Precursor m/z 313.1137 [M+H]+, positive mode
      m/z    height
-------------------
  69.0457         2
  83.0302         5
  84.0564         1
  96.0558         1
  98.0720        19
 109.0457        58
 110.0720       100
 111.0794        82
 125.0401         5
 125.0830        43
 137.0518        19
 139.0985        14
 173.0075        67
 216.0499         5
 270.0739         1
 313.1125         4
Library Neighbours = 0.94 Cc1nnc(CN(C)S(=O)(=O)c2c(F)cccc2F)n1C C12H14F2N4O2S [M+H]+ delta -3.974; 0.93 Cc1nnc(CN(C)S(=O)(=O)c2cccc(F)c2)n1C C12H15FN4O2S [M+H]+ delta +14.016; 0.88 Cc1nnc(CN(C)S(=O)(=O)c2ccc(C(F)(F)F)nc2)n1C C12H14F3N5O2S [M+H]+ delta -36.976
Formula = C13H17FN4O2S
Fragments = 216.0499 C9H11FNO2S+; 173.0075 C7H6FO2S+; 109.0457 C7H6F+; 98.0720 C4H8N3+
Smiles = Cc1ccc(F)c(S(=O)(=O)N(C)Cc2nnc(C)n2C)c1
Instrument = Bruker timsTOF Pro 2
Collision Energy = 40 eV
Ccs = 168.0
